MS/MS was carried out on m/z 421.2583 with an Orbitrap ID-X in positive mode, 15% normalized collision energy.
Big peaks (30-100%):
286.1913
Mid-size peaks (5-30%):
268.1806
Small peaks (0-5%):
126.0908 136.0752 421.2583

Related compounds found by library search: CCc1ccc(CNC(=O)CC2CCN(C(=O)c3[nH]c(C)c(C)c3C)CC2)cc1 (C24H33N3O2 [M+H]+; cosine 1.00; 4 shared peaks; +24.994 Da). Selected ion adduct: [M+H]+. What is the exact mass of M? 420.2525. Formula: C25H32N4O2. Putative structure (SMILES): Cc1[nH]c(C(=O)N2CCC(CC(=O)NCCc3c[nH]c4ccccc34)CC2)c(C)c1C.
